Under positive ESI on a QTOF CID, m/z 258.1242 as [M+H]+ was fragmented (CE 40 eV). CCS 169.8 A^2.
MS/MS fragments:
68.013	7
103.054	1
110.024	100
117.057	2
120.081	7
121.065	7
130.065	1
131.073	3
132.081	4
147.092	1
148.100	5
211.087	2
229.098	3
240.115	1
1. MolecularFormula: C14H15N3O2
2. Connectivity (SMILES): Cc1ocnc1C(=O)Nc1ccc2c(c1)CNCC2
